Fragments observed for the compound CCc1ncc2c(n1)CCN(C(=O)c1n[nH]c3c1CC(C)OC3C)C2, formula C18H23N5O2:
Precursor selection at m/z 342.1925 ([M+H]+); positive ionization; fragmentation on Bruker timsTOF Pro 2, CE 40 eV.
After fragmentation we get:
msms = [(92.050, 8, "C6H6N+"), (120.082, 42, "C8H10N+"), (135.056, 49, "C7H7N2O+"), (135.092, 22, "C8H11N2+"), (147.092, 37, "C9H11N2+"), (164.119, 30, "C9H14N3+"), (179.082, 100, "C9H11N2O2+"), (270.125, 21)]
CCS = 192.4
